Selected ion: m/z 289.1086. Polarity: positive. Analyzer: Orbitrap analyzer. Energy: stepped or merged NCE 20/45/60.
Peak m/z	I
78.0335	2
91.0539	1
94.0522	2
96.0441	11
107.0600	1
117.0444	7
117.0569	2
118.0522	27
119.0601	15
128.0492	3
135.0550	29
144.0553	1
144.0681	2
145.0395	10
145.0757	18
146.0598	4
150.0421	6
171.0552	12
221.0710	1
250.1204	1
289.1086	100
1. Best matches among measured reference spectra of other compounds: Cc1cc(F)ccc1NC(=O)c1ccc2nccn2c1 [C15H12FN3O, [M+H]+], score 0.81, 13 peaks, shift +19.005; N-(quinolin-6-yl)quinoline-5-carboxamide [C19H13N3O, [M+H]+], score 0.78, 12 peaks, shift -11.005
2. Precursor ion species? [M+H]+
3. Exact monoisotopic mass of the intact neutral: 288.1011
4. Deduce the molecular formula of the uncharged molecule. C17H12N4O
5. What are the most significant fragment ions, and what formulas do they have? 145.0757 C9H9N2+, 119.0601 C7H7N2+, 118.0522 C7H6N2+
6. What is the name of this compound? N-(quinolin-3-yl)imidazo[1,2-a]pyridine-6-carboxamide
7. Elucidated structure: O=C(Nc1cnc2ccccc2c1)c1ccc2nccn2c1
